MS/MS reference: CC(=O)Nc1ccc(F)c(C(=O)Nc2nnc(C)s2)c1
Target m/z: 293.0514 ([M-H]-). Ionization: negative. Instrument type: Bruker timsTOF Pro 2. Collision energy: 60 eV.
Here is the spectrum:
82.0302 ... 39; 90.0355 ... 30 [C6H4N-]; 110.0417 ... 41 [C6H5FN-]; 130.0289 ... 2 [C8H4NO-]; 132.0459 ... 100 [C8H6NO-]; 135.0374 ... 2 [C7H4FN2-]; 136.0204 ... 4 [C7H3FNO-]; 152.0524 ... 19 [C8H7FNO-]; 220.0524 ... 4
Ion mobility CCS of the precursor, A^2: 169.8
